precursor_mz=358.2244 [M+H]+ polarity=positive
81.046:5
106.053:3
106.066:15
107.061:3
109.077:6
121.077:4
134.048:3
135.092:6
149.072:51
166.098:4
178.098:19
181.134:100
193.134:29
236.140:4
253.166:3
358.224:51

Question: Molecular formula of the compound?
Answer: C19H27N5O2
Question: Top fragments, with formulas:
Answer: 193.134 C11H17N2O+, 181.134 C10H17N2O+, 178.098 C9H12N3O+, 149.072 C8H9N2O+, 135.092 C8H11N2+, 109.077 C6H9N2+, 106.066 C7H8N+, 81.046 C4H5N2+
Question: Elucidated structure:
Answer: CCn1nccc1C1OCCCC1CNC(=O)NC(C)c1cccnc1
Question: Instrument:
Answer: Bruker timsTOF Pro 2
Question: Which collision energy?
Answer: 20/40/60 eV combined
Question: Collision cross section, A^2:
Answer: 180.2
